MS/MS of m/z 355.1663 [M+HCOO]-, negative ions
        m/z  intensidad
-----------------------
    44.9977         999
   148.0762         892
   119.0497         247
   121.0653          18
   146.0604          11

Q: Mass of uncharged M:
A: 310.1681
Q: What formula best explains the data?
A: C19H22N2O2
Q: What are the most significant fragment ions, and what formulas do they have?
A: 148.0762 C9H10NO-; 119.0497 C8H7O-
Q: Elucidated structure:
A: Cc1cccc(CCNC(=O)N2CCc3ccc(O)cc3C2)c1
Q: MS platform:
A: Orbitrap ID-X
Q: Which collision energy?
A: NCE 60
